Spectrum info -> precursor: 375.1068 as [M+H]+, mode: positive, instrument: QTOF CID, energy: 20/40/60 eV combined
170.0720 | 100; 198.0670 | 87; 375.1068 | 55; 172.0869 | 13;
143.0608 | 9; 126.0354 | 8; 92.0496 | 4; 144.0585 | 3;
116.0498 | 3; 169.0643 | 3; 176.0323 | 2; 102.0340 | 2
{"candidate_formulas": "C13H11FN10O3 (-1.2 ppm), C18H13F3N4O2 (+1.2 ppm), C14H23N4O2PS2 (-1.3 ppm), C15H17F3N4O2S (-7.8 ppm), C10H23N4O7PS (-8.0 ppm); 144 CHNOPSFCl formulas within 10 ppm", "formula": "C18H13F3N4O2", "precursor_ion": "C18H14F3N4O2+", "smiles": "O=C(Nc1ccc(OC(F)F)c(F)c1)c1cccc(Nc2ncccn2)c1"}
